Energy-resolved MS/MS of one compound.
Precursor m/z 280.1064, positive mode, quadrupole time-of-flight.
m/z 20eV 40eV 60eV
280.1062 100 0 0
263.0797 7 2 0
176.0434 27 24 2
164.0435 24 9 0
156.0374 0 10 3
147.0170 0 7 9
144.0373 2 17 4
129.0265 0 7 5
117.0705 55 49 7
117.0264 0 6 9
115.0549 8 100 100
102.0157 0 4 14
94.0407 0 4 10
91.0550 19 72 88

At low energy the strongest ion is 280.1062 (C14H13F3N3+), but at high energy 115.0549 (C9H7+) outgrows it.
ADDUCT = [M+H]+
FORMULA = C14H12F3N3
SMILES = FC(F)(F)c1ccnc(NC2CC2c2ccccc2)n1
NAME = N-(2-phenylcyclopropyl)-4-(trifluoromethyl)pyrimidin-2-amine
